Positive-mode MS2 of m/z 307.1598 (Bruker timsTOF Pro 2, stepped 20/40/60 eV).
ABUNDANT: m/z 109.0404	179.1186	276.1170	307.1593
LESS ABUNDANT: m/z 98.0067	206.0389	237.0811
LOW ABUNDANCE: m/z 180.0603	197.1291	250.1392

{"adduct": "[M+H]+", "neutral_mass": "306.1514", "neutral_losses": "CH5N (methylamine) to 276.1170", "formula": "C15H22N4OS", "groups": "amide, pyrazole, thiazole", "smiles": "CCC(CC)n1nc(C(=O)N(C)Cc2cscn2)cc1C"}
